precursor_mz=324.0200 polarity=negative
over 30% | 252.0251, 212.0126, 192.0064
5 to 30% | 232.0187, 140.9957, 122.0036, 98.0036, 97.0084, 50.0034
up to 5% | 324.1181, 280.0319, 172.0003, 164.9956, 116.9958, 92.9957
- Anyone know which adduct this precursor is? [M-H]-
- Anyone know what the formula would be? C11H5F6N3O2
- List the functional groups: carboxylic acid; benzene ring; trifluoromethyl
- Any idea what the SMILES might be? O=C(O)c1nnn(-c2ccc(C(F)(F)F)cc2)c1C(F)(F)F
- Identify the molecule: 5-(trifluoromethyl)-1-[4-(trifluoromethyl)phenyl]-1H-1,2,3-triazole-4-carboxylic acid
- MS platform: Orbitrap ID-X, MSn scans merged into one pseudo-MS2
- CE: NCE 20/30/40/60 merged
